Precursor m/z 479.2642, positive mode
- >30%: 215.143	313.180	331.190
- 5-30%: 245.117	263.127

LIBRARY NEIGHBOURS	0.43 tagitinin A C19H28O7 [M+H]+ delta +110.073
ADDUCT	[M+H]+
FORMULA	C26H38O8
FRAGMENTS	331.190 C20H27O4+; 313.180 C20H25O3+; 263.127 C15H19O4+; 245.117 C15H17O3+; 215.143 C15H19O+
CLASS	Organoheterocyclic compounds / Naphthopyrans
GROUPS	ester, lactone, epoxide
SMILES	C1C(=O)OCC12CCC1(C)C3CCCC4(CO4)C3(C)C(OC(C)=O)C(OC(=O)C(C)C)C1(C)O2
INSTRUMENT	Orbitrap ID-X
COLLISION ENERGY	NCE 30
